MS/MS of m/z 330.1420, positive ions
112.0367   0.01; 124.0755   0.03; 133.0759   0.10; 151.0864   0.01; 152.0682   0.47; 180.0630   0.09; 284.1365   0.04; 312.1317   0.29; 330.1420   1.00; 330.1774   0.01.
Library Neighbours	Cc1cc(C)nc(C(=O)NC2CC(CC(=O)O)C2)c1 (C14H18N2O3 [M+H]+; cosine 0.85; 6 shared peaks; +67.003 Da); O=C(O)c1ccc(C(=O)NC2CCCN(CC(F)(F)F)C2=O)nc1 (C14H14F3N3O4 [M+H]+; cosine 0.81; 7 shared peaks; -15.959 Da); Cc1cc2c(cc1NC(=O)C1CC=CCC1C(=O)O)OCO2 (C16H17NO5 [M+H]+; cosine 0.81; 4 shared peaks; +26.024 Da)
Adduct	[M+H]+
Formula	C15H18F3N3O2
Fragments	312.1317 C15H17F3N3O+; 284.1365 C14H17F3N3+; 180.0630 C7H9F3NO+; 152.0682 C6H9F3N+; 133.0759 C8H9N2+
Rdbe	7
Smiles	c1(C(=O)NC2CCCN(CC(F)(F)F)C2=O)cc(CC)ccn1
Instrument	Orbitrap ID-X
Collision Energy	NCE 20%
